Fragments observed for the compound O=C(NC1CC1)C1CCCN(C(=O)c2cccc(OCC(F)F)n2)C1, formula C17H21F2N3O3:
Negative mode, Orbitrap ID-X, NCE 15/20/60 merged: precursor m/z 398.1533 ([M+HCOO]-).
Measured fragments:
MZ <- c(44.9977, 332.1402, 352.1463)
RelativeIntensity <- c(999, 70, 73)
